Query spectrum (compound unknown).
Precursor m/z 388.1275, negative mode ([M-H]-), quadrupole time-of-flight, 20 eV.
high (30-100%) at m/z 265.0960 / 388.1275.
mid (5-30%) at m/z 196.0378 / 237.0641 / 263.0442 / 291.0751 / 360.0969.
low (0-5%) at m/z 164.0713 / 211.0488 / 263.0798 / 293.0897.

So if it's [M-H]-, the molecule itself is 388.1275 + 1.0073 = 389.1348 Da.
Of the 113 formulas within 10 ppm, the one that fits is C20H18F3N3O2 (-0.9 ppm, RDBE 12).
Can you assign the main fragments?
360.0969 C18H13F3N3O2-, loss of ethylene (C2H4)
291.0751 C15H10F3N2O-, loss of C5H7NO
265.0960 C14H12F3N2-, loss of C6H5NO2
263.0442 C13H6F3N2O-, loss of C7H11NO
237.0641 C12H8F3N2-, loss of C8H9NO2
211.0488 C10H6F3N2-, loss of C10H11NO2
196.0378 C10H5F3N-, loss of C10H12N2O2
Proposed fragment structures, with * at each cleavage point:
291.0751 *C(=O)C1CCCN1c1ccnc2cc(C(F)(F)F)ccc12
265.0960 *C1CCCN1c1ccnc2cc(C(F)(F)F)ccc12
237.0641 *CCN(*)c1ccnc2cc(C(F)(F)F)ccc12
211.0488 *N(*)c1ccnc2cc(C(F)(F)F)ccc12
Here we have N-[(furan-2-yl)methyl]-1-[7-(trifluoromethyl)quinolin-4-yl]pyrrolidine-2-carboxamide, C20H18F3N3O2, whose SMILES is O=C(NCc1ccco1)C1CCCN1c1ccnc2cc(C(F)(F)F)ccc12.
